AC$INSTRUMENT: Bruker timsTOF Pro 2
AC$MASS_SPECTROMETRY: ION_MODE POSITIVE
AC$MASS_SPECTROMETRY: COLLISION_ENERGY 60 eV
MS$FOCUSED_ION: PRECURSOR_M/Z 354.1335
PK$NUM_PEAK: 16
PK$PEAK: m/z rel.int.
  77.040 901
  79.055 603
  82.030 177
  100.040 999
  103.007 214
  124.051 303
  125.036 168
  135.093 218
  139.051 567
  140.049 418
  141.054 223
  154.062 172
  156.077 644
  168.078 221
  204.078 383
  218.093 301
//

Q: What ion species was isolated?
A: [M+H]+
Q: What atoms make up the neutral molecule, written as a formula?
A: C15H20ClN5O3
Q: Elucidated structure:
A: COc1cc(OC)nc(NC2CC(Cn3cc(Cl)cn3)CC2O)n1
